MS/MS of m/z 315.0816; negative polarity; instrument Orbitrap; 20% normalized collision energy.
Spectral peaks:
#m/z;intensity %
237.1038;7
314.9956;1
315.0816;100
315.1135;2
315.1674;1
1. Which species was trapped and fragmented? [M-H]-
2. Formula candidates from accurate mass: C13H17FN2O4S (-1.4 ppm), C14H10F2N6O (+1.5 ppm), C10H15F3N2O6 (+2.1 ppm); 32 CHNOPSFCl formulas within 5 ppm
3. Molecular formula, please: C13H17FN2O4S
4. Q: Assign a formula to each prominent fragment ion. 237.1038 C12H14FN2O2-
5. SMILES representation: S(C)(=O)(=O)Nc1ccc(F)cc1C(=O)NC1CCOCC1
